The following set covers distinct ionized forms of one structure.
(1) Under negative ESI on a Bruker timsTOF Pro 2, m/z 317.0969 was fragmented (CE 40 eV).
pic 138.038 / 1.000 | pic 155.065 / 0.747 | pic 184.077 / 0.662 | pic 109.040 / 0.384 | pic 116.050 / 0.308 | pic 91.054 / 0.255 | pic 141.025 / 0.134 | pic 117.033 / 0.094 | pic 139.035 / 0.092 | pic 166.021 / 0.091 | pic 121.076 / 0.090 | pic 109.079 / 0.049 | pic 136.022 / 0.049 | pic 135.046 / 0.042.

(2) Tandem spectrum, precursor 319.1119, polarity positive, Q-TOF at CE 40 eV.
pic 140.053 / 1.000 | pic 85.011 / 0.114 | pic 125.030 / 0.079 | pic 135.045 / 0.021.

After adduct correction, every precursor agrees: 318.1042 from 317.0969 as [M-H]-, 318.1046 from 319.1119 as [M+H]+.
1. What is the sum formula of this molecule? C16H18N2O3S
2. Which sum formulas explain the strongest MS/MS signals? from the [M+H]+ precursor, 140.053 C7H10NS+, 125.030 C6H7NS+
3. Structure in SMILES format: CCc1nc(C(C)NC(=O)Cc2ccc(C(=O)O)cc2)cs1
